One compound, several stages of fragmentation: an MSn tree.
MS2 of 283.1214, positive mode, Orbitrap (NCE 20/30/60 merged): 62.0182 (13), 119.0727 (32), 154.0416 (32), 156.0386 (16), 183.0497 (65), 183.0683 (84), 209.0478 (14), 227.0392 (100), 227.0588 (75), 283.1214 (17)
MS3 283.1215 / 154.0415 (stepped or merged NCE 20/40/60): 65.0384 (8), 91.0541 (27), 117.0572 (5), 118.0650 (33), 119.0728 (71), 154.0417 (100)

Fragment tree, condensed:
C14H20ClN2O2+, minus C6H11NO2 gives C8H9ClN+
Adduct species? [M+H]+
Predicted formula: C14H19ClN2O2
Structure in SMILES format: CC(C)(C)OC(=O)N1CCc2cc(N)c(Cl)cc2C1
